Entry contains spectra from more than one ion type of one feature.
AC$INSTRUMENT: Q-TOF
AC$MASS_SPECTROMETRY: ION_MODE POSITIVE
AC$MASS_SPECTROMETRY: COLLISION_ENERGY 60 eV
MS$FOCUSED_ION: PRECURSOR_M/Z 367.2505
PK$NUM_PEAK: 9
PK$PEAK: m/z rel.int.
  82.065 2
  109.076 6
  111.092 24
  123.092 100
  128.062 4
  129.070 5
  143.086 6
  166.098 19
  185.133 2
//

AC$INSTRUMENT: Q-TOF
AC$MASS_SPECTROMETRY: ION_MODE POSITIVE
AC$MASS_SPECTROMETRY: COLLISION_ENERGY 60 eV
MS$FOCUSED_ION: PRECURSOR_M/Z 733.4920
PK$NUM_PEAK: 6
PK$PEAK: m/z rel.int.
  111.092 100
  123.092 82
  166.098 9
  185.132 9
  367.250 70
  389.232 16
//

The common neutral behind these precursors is 366.2432 from 367.2505 as [M+H]+, 366.2424 from 733.4920 as [2M+H]+.
FORMULA: C22H30N4O
FRAGMENTS: from the [2M+H]+ precursor, 367.250 C22H31N4O+; 185.132 C14H17+; 166.098 C8H12N3O+; 123.092 C7H11N2+; 111.092 C6H11N2+
SMILES: Cc1nn(C)c(C)c1CNC(=O)NC1CC2CCC(C)(C)c3cccc1c32
